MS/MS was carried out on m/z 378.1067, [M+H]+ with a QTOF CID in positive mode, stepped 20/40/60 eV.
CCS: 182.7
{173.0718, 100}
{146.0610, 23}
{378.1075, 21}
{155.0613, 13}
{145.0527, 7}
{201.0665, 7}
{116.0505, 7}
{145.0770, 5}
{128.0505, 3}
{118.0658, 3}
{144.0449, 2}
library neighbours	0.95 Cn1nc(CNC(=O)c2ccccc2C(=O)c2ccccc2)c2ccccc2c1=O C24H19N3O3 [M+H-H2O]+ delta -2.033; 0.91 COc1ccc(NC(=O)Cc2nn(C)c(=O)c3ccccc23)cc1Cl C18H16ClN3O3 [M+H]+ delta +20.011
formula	C18H14F3N3O3
smiles	Cn1nc(CC(=O)Nc2cccc(OC(F)(F)F)c2)c2ccccc2c1=O
